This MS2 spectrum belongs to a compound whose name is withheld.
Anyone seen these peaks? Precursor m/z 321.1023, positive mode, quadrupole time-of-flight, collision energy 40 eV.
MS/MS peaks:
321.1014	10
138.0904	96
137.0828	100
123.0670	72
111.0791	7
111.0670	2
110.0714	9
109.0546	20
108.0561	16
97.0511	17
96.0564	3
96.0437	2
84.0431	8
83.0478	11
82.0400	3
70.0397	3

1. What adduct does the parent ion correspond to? [M+H]+
2. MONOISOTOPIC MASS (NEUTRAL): 320.0943
3. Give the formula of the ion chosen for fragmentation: C14H17N4O3S+
4. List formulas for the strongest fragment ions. 137.0828 C6H9N4+; 123.0670 C5H7N4+; 97.0511 C3H5N4+
5. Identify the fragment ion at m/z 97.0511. C3H5N4+
6. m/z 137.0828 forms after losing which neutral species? C8H8O3S
7. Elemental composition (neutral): C14H16N4O3S
8. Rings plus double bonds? 9
9. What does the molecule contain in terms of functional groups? aniline nitrogen, sulfonamide, benzene ring
10. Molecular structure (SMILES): CC1CN(S(=O)(=O)c2ccc3c(c2)COC3)c2ncnn2C1
